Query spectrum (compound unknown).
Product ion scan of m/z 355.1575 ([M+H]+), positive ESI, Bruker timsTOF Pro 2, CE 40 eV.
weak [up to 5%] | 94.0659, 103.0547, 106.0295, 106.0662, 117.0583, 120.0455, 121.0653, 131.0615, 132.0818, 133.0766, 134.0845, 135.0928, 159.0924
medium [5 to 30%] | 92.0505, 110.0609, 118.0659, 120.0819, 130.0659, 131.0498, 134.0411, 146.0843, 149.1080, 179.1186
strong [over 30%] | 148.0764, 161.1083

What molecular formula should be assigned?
C19H19FN4O2
Connectivity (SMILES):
CN(C(=O)NCc1ccc(C#N)c(F)c1)C1CCOC1c1cccnc1
